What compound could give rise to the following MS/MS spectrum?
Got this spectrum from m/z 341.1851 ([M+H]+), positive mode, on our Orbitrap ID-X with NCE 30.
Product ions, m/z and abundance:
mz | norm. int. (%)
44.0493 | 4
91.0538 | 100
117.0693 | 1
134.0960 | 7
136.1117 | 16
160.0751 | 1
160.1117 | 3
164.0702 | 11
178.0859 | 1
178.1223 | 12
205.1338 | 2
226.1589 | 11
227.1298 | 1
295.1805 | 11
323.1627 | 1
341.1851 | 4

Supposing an [M+H]+ ion, M works out to 341.1851 - 1.0073 = 340.1778 Da.
With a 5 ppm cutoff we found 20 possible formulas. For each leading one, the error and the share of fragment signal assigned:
C14H25N6O2P +0.5 ppm, 93%
C13H21FN8O2 +2.0 ppm, 87%
C20H24N2O3 -2.6 ppm, 98%
C20H24N2O3 was retained as the molecular formula: -2.6 ppm, RDBE 10, best fragment agreement.
My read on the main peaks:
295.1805 C19H23N2O+, loss of formic acid (or H2O + CO) (CH2O2)
178.1223 C11H16NO+, loss of C9H9NO2
164.0702 C9H10NO2+, loss of C11H15NO
136.1117 C9H14N+, loss of C11H11NO3
134.0960 C9H12N+, loss of C11H13NO3
91.0538 C7H7+, loss of C13H18N2O3; benzyl/tropylium
44.0493 C2H6N+, loss of C18H19NO3
Annotation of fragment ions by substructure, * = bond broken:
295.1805 *C(CC(=O)Nc1c(C)cccc1CC)NCc1ccccc1
178.1223 *CC(=O)Nc1c(C)cccc1CC
164.0702 *C(NCc1ccccc1)C(=O)O
136.1117 *Nc1c(C)cccc1CC
The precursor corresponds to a C20H24N2O3 species with structure c1ccc(CC)c(NC(=O)CC(NCc2ccccc2)C(=O)O)c1C.
